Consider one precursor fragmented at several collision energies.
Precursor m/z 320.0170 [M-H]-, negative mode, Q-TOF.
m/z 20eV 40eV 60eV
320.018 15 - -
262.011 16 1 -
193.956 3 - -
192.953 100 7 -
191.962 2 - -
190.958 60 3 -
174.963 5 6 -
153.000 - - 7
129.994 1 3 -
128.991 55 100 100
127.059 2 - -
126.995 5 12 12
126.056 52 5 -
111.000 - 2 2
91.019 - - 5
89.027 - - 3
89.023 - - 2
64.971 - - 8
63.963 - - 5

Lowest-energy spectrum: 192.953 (C6H3ClFO2S-) on top. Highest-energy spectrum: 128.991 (C6H3ClF-) on top.
FRAGMENTS	262.011 C10H10ClFNO2S-, 192.953 C6H3ClFO2S-, 128.991 C6H3ClF-, 126.056 C6H8NO2-
FORMULA	C12H13ClFNO4S
SMILES	O=C(O)CN(CC1CC1)S(=O)(=O)c1cccc(Cl)c1F
